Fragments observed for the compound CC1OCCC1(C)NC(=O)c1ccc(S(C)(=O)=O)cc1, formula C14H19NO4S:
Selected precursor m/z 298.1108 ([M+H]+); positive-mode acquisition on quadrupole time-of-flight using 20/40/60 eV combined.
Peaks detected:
Ion m/z   Abund     Ion
93.034    0.06      C6H5O+
98.097    0.03      C6H12N+
99.081    0.22      C6H11O+
121.030   0.22
183.012   0.31      C8H7O3S+
200.038   0.19      C8H10NO3S+
280.101   0.04      C14H18NO3S+
298.111   1.00      C14H20NO4S+
